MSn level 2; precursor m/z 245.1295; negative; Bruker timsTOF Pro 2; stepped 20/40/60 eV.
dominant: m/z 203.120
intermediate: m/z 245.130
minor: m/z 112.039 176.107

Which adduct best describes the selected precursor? [M-H]-. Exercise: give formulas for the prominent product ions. 203.120 C12H15N2O-; 176.107 C11H14NO-. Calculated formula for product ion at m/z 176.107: C11H14NO-. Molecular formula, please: C14H18N2O2. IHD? 7. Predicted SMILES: CC(=O)NC(C)C(=O)NC1CC1c1ccccc1. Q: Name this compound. 2-acetamido-N-(2-phenylcyclopropyl)propanamide.
